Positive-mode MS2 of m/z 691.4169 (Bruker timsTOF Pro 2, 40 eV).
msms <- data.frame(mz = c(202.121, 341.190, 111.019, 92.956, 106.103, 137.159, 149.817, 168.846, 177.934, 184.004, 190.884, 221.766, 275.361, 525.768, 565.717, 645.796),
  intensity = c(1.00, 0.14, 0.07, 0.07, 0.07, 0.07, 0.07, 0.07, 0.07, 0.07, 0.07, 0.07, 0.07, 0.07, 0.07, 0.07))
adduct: [2M+H]+
formula: C19H27N3O3
precursor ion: C38H55N6O6+
fragments: 202.121 C13H16NO+
smiles: COCC(=O)NC1CN(C(=O)c2ccc(N3CCCCCC3)cc2)C1
name: N-{1-[4-(azepan-1-yl)benzoyl]azetidin-3-yl}-2-methoxyacetamide
